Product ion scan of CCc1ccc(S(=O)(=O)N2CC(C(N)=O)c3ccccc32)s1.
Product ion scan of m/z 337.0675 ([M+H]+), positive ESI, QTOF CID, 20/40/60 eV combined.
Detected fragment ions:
mz,intensity,formula
91.055,7,C7H7+
118.066,100,C8H8N+
162.079,54,C9H10N2O+
174.989,4,C6H7O2S2+
292.045,6,C14H14NO2S2+
